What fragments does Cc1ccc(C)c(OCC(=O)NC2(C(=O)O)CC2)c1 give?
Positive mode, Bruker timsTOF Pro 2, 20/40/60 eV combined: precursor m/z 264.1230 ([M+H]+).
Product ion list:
mzs = [246.1134,218.1181,200.1053,173.0969,163.0753,135.0811,121.0641,114.0552,107.0858,105.0703,103.0548,97.0527,96.0453,91.0556,79.0546,77.0392]
intensities = [26,100,6,4,5,68,2,9,5,48,22,28,3,5,19,27]
assignment = ["C14H16NO3+","C13H16NO2+","","","C10H11O2+","C9H11O+","C8H9O+","C5H8NO2+","C8H11+","C8H9+","C8H7+","C5H7NO+","C5H6NO+","C7H7+","C6H7+","C6H5+"]
CCS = 161.3
